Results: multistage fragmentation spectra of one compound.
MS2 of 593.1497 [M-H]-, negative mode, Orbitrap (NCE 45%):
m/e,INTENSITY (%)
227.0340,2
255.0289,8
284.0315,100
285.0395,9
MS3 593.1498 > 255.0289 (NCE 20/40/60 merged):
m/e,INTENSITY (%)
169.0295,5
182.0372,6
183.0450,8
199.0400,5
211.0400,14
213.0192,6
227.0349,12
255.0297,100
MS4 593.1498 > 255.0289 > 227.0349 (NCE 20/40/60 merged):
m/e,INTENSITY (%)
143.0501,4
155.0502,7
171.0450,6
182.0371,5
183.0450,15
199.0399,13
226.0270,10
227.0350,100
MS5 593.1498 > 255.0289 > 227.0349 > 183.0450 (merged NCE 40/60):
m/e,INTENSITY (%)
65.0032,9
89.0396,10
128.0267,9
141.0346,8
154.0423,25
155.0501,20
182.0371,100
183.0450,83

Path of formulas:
C27H29O15- -(C13H22O10)-> C14H7O5- -(CO)-> C13H7O4- -(CO2)-> C12H7O2-
1. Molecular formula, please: C27H30O15
2. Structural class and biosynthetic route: Shikimates and Phenylpropanoids / Flavonoids / Flavonols
3. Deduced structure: CC1OC(OC2C(Oc3c(-c4ccc(O)cc4)oc4cc(O)cc(O)c4c3=O)OC(CO)C(O)C2O)C(O)C(O)C1O
4. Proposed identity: Kaempferol-3-glucorhamnoside
5. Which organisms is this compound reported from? Ginkgo biloba, Clitoria ternatea and others
